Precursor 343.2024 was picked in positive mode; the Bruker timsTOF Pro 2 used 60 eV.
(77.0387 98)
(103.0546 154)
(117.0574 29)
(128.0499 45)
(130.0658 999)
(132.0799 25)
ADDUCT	[M+H]+
FORMULA	C20H26N2O3
PRECURSOR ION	C20H27N2O3+
FRAGMENTS	130.0658 C9H8N+, 128.0499 C9H6N+, 77.0387 C6H5+
DIAGNOSTIC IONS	77.0387 = phenyl
SMILES	CCOC1CC(O)C12CCN(C(=O)Cn1ccc3ccccc31)CC2
